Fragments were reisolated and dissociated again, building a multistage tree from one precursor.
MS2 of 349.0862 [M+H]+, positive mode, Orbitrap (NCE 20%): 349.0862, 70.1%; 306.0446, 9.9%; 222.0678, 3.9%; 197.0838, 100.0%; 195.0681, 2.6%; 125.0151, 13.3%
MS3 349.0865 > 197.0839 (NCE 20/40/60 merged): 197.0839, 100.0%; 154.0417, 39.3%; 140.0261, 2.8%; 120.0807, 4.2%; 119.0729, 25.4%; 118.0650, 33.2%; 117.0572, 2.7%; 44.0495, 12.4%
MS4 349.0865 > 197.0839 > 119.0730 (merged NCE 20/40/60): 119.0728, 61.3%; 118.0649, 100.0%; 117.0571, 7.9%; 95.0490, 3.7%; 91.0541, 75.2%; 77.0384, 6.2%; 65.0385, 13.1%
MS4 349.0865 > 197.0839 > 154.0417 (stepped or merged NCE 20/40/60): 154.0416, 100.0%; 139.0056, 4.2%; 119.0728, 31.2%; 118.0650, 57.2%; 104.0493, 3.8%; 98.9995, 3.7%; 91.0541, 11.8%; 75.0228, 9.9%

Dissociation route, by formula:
C18H19Cl2N2O+ -(C8H5ClO)-> C10H14ClN2+ -(C2H5ClN)-> C8H9N+
C18H19Cl2N2O+ -(C8H5ClO)-> C10H14ClN2+ -(C2H5N)-> C8H9ClN+
- What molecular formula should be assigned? C18H18Cl2N2O
- Compound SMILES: C1CN(c2ccc(Cl)cc2)CCN1C(=O)Cc1ccc(Cl)cc1
